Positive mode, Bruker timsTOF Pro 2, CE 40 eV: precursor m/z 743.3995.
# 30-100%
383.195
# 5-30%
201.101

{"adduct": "[2M+Na]+", "formula": "C20H28N2O4", "precursor_ion": "C40H56N4NaO8+", "fragments": "383.195 C20H28N2NaO4+, 201.101 C12H13N2O+", "smiles": "Cc1ccc(NC(=O)CC2(C(=O)O)CCCCCC2)c(C(=O)N(C)C)c1"}
